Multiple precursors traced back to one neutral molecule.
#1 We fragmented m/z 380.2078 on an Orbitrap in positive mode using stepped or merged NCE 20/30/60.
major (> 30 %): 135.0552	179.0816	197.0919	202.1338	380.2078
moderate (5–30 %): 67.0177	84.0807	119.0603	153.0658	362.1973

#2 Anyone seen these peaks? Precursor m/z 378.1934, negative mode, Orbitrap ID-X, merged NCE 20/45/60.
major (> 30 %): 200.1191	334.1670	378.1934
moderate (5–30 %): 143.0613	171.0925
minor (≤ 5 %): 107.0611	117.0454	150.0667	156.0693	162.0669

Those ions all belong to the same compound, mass 379.2005 from 380.2078 as [M+H]+, 379.2007 from 378.1934 as [M-H]-.
Molecular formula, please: C21H25N5O2
Note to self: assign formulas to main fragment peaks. from the [M-H]- precursor, 334.1670 C19H20N5O-; 200.1191 C12H14N3-; 171.0925 C11H11N2-; 150.0667 C7H8N3O-; 143.0613 C9H7N2-
Give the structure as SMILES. CC1Cc2c(C(=O)N3CCC(c4c[nH]c5ncccc45)CC3)n[nH]c2C(C)O1
